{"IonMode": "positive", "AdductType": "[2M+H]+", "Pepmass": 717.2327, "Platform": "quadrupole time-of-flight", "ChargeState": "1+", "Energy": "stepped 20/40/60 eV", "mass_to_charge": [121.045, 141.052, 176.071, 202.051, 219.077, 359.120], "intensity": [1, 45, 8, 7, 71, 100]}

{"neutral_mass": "358.1129", "formula": "C19H16F2N2O3", "fragments": "359.120 C19H17F2N2O3+; 219.077 C11H11N2O3+; 141.052 C8H7F2+", "smiles": "CC(NC(=O)c1ccc(N2C(=O)CCC2=O)cc1)c1ccc(F)cc1F", "name": "N-[1-(2,4-difluorophenyl)ethyl]-4-(2,5-dioxopyrrolidin-1-yl)benzamide"}
